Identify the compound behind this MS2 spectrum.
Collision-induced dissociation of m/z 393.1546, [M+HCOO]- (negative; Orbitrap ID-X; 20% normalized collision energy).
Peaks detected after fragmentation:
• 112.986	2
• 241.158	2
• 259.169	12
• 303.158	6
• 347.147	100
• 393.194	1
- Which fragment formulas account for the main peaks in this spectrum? 347.147 C19H23O6-; 303.158 C18H23O4-; 259.169 C17H23O2-
- Formula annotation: C19H24O6
- Into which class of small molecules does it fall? Prenol lipids / Diterpenoids
- Output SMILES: C=C1CC23CC1CCC2C12OC(=O)C(C)(C(O)CC1O)C2C3C(=O)O
- Identify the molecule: Gibberellin A54
